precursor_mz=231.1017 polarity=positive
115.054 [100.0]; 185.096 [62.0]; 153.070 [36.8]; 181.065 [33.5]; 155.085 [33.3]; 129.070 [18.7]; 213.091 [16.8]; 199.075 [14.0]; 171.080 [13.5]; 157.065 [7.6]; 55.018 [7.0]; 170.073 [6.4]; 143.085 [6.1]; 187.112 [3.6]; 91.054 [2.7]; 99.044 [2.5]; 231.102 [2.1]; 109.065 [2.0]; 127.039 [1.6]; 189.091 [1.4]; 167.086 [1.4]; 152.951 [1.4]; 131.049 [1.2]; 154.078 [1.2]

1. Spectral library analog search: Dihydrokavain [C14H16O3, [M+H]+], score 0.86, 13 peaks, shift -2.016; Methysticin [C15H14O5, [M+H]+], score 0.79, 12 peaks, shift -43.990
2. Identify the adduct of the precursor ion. [M+H]+
3. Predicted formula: C14H14O3
4. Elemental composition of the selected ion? C14H15O3+
5. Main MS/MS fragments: 185.096 C13H13O+; 181.065 C13H9O+; 155.085 C12H11+; 153.070 C12H9+; 115.054 C9H7+
6. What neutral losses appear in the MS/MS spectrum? CH2O2 (formic acid (or H2O + CO)) to 185.096
7. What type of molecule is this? Phenylpropanoids and polyketides / Kavalactones
8. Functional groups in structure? lactone, methoxy, benzene ring
9. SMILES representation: COC1=CC(=O)OC(C=Cc2ccccc2)C1
10. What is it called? Kawain
11. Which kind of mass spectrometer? Orbitrap ID-X
12. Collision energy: 20% (normalized)
